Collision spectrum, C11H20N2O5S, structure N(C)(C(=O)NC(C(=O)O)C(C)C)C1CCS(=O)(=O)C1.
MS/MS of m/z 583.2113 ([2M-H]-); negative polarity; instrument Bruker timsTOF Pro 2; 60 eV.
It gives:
- > 30 %: 142.0510, 116.0714
- 5–30 %: 99.0445, 173.0929
- ≤ 5 %: 155.0828
